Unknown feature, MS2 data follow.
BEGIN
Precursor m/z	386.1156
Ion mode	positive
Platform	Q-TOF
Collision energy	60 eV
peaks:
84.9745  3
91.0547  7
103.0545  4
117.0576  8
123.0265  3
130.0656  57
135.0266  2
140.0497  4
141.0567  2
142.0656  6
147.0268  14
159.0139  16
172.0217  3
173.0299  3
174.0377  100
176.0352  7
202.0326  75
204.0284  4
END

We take [M+H]+, so the intact neutral weighs 386.1156 - 1.0073 = 385.1083 Da.
Accurate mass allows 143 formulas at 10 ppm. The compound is C17H18F3N3O2S (+3.0 ppm, 9 rings plus double bonds).
With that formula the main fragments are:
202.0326 C11H8NOS+, loss of C6H11F3N2O
174.0377 C10H8NS+, loss of C7H11F3N2O2
159.0139 C9H5NS+, loss of C8H14F3N2O2
91.0547 C7H7+, loss of C10H12F3N3O2S
Substructure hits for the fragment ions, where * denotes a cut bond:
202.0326 *C(=O)c1csc(-c2ccc(C)cc2)n1
174.0377 *c1csc(-c2ccc(C)cc2)n1
159.0139 *c1ccc(-c2nc(*)cs2)cc1
91.0547 *c1ccc(C)cc1
The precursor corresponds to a C17H18F3N3O2S species with structure Cc1ccc(-c2nc(C(=O)N(CC(=O)N(C)C)CC(F)(F)F)cs2)cc1.
